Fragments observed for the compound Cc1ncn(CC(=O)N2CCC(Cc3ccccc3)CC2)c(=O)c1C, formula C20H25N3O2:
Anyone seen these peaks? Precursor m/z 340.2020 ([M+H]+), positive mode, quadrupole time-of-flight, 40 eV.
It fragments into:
ms2 = {82.0663: (14, "C5H8N+"), 91.0552: (13, "C7H7+"), 129.0709: (10, "C10H9+"), 137.0722: (27, "C7H9N2O+"), 165.0668: (18, "C8H9N2O2+"), 174.1285: (93, "C12H16N+"), 188.1440: (100, "C13H18N+"), 340.2029: (33, "C20H26N3O2+")}
Collision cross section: 192.6
